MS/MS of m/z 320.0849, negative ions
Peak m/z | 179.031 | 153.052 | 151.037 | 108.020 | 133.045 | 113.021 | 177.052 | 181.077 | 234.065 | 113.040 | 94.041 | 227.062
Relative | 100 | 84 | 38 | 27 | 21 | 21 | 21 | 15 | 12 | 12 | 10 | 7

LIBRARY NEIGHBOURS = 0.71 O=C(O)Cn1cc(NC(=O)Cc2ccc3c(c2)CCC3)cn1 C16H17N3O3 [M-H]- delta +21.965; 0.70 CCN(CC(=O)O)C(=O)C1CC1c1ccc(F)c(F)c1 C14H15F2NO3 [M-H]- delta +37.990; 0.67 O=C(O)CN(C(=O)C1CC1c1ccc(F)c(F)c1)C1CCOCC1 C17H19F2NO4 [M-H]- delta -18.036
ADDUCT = [M-H]-
FORMULA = C15H13F2N3O3
SMILES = O=C(O)Cn1cc(NC(=O)C2CC2c2ccc(F)c(F)c2)cn1
INSTRUMENT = Bruker timsTOF Pro 2
COLLISION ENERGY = 40 eV
CCS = 180.3
